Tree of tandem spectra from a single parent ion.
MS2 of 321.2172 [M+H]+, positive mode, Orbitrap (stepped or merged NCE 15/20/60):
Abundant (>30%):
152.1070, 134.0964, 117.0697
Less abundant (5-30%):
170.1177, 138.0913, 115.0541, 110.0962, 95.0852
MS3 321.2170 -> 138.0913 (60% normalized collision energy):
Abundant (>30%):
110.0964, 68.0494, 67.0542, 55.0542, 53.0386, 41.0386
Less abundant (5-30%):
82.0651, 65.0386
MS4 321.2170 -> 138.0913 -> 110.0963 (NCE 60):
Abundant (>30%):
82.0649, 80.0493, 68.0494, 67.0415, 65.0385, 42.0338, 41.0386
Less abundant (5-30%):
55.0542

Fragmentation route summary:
C18H29N2O3+ -(C10H17NO2)-> C8H12NO+ -(CO)-> C7H12N+
{"formula": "C18H28N2O3", "smiles": "c1ccccc1C(O)C(C)NC(=O)C(C)C(OC)C1CCCN1", "name": "Dap-NE"}
